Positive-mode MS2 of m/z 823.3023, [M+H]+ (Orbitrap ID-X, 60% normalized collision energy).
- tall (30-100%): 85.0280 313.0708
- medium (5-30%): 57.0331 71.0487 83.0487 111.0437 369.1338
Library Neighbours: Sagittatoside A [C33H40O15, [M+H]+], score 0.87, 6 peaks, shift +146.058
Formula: C39H50O19
Rdbe: 15
Smiles: COc1ccc(-c2oc3c(CC=C(C)C)c(OC4OC(CO)C(O)C(O)C4O)cc(O)c3c(=O)c2OC2OC(C)C(O)C(O)C2OC2OC(C)C(O)C(O)C2O)cc1
Name: Epimedin C
Main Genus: Epimedium
